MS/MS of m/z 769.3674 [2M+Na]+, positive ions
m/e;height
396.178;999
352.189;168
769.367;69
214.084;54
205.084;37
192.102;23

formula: C21H27NO5
smiles: COc1cc2c(cc1OC)C(CC(=O)O)N(C(=O)CC1C=CCCC1)CC2
instrument: Bruker timsTOF Pro 2
collision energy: 20/40/60 eV combined
ccs: 267.6
